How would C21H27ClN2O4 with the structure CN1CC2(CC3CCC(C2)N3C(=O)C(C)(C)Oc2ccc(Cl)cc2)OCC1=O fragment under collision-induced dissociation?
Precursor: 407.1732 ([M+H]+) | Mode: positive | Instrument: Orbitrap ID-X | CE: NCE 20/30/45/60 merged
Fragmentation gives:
68.0493:5 69.0334:2 70.0650:3 80.0493:3 82.0649:9 84.0806:3 105.0697:4 122.0962:9 126.0549:3 129.0100:9 138.0912:14 141.0100:11 150.0913:2 169.0414:30 211.1442:23 251.1753:44 279.1702:7 280.1782:9 407.1728:100
